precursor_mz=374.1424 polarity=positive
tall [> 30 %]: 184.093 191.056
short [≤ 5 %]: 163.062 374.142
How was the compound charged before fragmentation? [M+H]+
Formula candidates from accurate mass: C18H17F2N5O2 (+0.2 ppm), C11H25FN5O4PS (+0.6 ppm), C11H22F6N3O2P (-0.7 ppm), C19H21FN3O2P (-1.1 ppm), C11H23N3O11 (+5.0 ppm); 44 CHNOPSFCl formulas within 5 ppm
Write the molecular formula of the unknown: C18H17F2N5O2
Determine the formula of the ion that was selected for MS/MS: C18H18F2N5O2+
Main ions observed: 191.056 C8H7N4O2+, 184.093 C10H12F2N+
Inferred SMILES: Cn1ncc2c(=O)n(CC(=O)N3CCC(c4c(F)cccc4F)C3)cnc21
Instrument: Orbitrap ID-X
Energy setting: NCE 15
